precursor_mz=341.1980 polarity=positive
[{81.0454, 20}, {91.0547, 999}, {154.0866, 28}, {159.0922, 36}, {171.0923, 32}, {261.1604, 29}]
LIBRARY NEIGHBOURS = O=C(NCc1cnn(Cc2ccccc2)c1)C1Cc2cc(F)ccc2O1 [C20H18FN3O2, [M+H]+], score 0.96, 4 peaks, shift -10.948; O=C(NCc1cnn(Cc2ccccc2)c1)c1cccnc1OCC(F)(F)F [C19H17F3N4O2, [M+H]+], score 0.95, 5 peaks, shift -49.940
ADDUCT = [M+H]+
NEUTRAL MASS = 340.1899
FORMULA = C19H24N4O2
DIAGNOSTIC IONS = 91.0547 = benzyl/tropylium
SMILES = O=C(NCc1cnn(Cc2ccccc2)c1)N1CC2(CCOCC2)C1
INSTRUMENT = Bruker timsTOF Pro 2
COLLISION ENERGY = 40 eV
CCS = 193.8
